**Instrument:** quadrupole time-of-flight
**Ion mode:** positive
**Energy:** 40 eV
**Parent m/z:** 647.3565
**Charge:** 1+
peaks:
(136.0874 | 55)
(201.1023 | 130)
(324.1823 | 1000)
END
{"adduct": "[2M+H]+", "formula": "C18H21N5O", "smiles": "Cn1c(CN2CCOC(c3cccc(C#N)c3)C2)nnc1C1CC1"}
